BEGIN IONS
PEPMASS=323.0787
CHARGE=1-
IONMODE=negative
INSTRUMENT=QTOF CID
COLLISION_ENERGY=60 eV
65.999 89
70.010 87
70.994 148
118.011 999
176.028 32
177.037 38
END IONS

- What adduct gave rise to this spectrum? [M-H]-
- What's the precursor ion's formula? C14H13F2N4OS-
- The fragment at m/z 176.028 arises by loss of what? C6H7F2NO
- Neutral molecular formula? C14H14F2N4OS
- Structural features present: thiophene, pyrimidine
- Propose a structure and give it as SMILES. CCc1cc2c(NCc3cc(C(F)F)on3)nc(C)nc2s1
